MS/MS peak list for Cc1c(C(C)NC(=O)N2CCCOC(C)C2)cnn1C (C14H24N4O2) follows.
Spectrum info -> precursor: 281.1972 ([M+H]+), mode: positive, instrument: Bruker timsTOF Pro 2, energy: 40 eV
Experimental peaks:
70.0291[6]
84.0450[3]
97.0768[34]
116.1083[2]
123.0925[100]
142.0872[2]
166.0983[27]
